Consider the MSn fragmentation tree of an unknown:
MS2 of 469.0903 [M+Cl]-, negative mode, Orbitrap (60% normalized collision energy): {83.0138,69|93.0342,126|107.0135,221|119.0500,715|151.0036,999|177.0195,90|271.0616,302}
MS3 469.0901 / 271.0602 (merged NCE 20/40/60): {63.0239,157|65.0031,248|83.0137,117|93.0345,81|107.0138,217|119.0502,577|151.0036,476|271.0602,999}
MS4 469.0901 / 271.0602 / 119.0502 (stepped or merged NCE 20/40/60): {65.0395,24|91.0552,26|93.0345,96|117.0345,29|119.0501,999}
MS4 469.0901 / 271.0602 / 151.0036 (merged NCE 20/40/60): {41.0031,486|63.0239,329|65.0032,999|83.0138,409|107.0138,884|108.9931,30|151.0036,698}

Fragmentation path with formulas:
C21H22ClO10-, minus C6H11ClO5 gives C15H11O5-, minus C7H4O4 gives C8H7O-
C21H22ClO10-, minus C6H11ClO5 gives C15H11O5-, minus C8H8O gives C7H3O4-
So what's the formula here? C21H22O10. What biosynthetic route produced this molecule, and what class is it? Shikimates and Phenylpropanoids / Flavonoids. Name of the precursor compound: Prunin. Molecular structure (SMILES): O=C1CC(c2ccc(O)cc2)Oc2cc(OC3OC(CO)C(O)C(O)C3O)cc(O)c21. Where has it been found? Prunus avium, Prunus davidiana, Prunus persica and 15 more.
